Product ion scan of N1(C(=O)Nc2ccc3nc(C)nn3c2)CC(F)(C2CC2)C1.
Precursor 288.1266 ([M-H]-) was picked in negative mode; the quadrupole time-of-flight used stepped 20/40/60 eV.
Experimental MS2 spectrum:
peak_list = [(122.0350,6),(158.0224,2),(172.0630,2),(173.0466,100),(268.1200,26),(288.1263,73)]
